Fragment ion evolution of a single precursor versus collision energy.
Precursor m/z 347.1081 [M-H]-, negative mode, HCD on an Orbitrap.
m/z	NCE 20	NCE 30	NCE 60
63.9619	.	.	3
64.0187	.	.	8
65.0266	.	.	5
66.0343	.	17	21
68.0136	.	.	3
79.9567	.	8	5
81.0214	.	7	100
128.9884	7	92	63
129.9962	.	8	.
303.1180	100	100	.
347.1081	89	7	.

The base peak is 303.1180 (C16H19N2O2S-) when the collision energy is low and 81.0214 (C4H3NO-) when it is high.
Q: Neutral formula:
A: C17H20N2O4S
Q: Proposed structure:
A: CC(C1CC1)N(Cc1ccccc1)S(=O)(=O)c1c[nH]c(C(=O)O)c1
